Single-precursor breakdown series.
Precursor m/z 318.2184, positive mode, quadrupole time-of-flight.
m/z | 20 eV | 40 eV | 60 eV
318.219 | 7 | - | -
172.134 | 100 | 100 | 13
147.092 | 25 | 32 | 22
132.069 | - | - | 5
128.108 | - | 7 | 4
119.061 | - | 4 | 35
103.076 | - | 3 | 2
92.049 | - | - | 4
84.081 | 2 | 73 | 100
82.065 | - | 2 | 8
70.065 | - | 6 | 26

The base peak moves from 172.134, C9H18NO2+, at the lowest energy to 84.081, C5H10N+, at the highest.
Adduct: [M+H]+
Formula: C18H27N3O2
Smiles: CCOCC(O)CN1CCCC1c1nc2ccccc2n1CC
